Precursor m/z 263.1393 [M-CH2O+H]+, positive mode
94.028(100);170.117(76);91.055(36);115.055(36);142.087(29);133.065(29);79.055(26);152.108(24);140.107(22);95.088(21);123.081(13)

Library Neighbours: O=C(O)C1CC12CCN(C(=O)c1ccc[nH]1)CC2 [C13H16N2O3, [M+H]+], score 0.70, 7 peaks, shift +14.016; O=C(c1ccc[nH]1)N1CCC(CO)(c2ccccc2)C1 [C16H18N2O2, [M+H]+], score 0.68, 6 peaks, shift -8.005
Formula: C15H20N2O4
Fragments: 170.117 C9H16NO2+, 142.087 C7H12NO2+, 115.055 C9H7+, 94.028 C5H4NO+, 91.055 C7H7+
Groups: carboxylic acid, amide, piperidine
Name: (2R,5S)-5-[1-(1H-pyrrole-2-carbonyl)piperidin-4-yl]oxolane-2-carboxylic acid
Smiles: O=C(O)C1CCC(C2CCN(C(=O)c3ccc[nH]3)CC2)O1
Instrument: Bruker timsTOF Pro 2
Collision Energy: 40 eV
Ccs: 153.6
